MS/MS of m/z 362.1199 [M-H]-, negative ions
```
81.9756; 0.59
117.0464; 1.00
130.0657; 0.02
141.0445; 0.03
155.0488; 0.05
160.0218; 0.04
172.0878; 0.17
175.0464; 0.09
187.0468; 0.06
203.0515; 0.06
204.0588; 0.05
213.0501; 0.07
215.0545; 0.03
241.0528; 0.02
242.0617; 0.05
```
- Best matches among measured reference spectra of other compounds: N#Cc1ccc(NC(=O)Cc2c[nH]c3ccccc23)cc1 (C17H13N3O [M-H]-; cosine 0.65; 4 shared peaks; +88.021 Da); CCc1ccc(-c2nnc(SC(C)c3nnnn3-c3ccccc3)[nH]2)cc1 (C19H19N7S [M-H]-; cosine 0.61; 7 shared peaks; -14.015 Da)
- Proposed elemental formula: C18H17N7S
- SMILES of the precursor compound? CCc1ccc(-c2nc(SCc3nnnn3-c3ccccc3)n[nH]2)cc1
- Name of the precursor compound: 5-({[5-(4-ethylphenyl)-1H-1,2,4-triazol-3-yl]sulfanyl}methyl)-1-phenyl-1H-1,2,3,4-tetrazole
- MS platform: Bruker timsTOF Pro 2
- CE: 60 eV
- Collision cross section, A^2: 184.8
